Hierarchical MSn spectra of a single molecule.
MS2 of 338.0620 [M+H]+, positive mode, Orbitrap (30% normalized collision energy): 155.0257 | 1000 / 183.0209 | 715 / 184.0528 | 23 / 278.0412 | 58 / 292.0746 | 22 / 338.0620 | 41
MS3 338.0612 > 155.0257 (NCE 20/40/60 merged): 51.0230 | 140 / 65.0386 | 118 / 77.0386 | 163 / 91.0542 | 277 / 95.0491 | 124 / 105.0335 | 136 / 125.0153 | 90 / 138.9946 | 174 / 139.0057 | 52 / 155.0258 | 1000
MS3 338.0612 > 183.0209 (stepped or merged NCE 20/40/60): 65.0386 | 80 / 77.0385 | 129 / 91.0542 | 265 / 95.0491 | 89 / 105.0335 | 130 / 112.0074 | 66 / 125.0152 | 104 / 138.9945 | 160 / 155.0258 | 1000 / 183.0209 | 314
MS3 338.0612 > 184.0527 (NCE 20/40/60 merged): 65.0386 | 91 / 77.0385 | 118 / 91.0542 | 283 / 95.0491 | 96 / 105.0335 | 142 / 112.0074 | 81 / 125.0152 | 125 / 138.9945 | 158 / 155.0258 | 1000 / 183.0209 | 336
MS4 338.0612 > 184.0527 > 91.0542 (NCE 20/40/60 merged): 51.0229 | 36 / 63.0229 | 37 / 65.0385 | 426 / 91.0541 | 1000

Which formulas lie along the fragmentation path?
C16H17ClNO3S+ -(C8H9NO2S)-> C8H8ClO+
C16H17ClNO3S+ -(C7H9NOS)-> C9H8ClO2+
C16H17ClNO3S+ -(C7H6O2S)-> C9H11ClNO+ -(C2H4ClNO)-> C7H7+
1. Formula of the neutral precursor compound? C16H16ClNO3S
2. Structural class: Carboxylic acids and derivatives / Amino acids, peptides, and analogues
3. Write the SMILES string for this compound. C1CC2SC(=O)C=C2CN1C(C(=O)OC)c1ccccc1Cl
4. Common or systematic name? clopidogrel thiolactone
